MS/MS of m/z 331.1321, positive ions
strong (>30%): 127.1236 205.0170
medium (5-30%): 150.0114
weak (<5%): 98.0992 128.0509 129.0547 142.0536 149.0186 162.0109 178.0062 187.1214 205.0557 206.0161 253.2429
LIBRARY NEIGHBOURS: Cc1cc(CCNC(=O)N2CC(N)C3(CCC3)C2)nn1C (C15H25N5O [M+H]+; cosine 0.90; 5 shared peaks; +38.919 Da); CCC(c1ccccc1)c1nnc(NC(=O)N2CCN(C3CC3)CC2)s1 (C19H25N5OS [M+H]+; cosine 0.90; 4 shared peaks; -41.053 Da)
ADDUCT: [M+H]+
FORMULA: C17H19ClN4O
GROUPS: amide, secondary amine, benzene ring, piperidine, pyrazole, aryl chloride
SMILES: O=C(c1c[nH]nc1-c1ccccc1Cl)N1CCC2(CC1)CNC2
NAME: 7-[3-(2-chlorophenyl)-1H-pyrazole-4-carbonyl]-2,7-diazaspiro[3.5]nonane
INSTRUMENT: Bruker timsTOF Pro 2
COLLISION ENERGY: 40 eV
CCS: 200.4
